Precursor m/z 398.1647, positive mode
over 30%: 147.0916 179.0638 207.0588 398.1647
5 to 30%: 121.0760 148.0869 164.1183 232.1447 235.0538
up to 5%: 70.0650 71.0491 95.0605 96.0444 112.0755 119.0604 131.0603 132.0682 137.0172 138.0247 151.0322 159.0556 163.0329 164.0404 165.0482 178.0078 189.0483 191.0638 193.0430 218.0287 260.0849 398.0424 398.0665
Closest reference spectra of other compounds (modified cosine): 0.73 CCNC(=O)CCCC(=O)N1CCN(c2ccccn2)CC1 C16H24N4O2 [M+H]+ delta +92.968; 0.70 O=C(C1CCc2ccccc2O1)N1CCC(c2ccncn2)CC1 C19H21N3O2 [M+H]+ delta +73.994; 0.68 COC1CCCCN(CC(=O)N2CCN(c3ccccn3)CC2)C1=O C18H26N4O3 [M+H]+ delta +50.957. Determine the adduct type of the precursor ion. [M+H]+. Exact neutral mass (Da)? 397.1572. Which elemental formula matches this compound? C20H23N5O2S. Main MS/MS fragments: 235.0538 C11H11N2O2S+, 232.1447 C13H18N3O+, 207.0588 C10H11N2OS+, 179.0638 C9H11N2S+, 164.1183 C9H14N3+, 148.0869 C8H10N3+, 147.0916 C9H11N2+, 121.0760 C7H9N2+. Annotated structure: O=C(CCCN1C(=O)CSc2ncccc21)N1CCN(c2ccccn2)CC1. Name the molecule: 1-{4-OXO-4-[4-(PYRIDIN-2-YL)PIPERAZIN-1-YL]BUTYL}-1H,2H,3H-PYRIDO[2,3-B][1,4]THIAZIN-2-ONE. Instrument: Orbitrap ID-X. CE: stepped or merged NCE 20/45/60.
